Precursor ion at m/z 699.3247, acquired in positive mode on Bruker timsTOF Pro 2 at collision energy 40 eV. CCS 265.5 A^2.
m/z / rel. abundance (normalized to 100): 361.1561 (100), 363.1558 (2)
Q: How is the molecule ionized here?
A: [2M+Na]+
Q: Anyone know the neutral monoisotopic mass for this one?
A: 338.1664
Q: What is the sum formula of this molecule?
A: C17H26N2O3S
Q: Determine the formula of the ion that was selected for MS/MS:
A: C34H52N4NaO6S2+
